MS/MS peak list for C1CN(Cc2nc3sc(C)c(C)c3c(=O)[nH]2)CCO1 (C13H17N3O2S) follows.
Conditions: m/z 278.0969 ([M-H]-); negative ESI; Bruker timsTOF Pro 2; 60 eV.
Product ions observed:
mass/charge|abundance|annotation
152.017|100|
218.036|10|
205.045|8|C10H9N2OS-
177.013|7|C8H5N2OS-
218.042|6|
193.041|6|
232.054|6|C11H10N3OS-
218.051|4|C11H10N2OS-
CCS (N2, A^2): 168.7
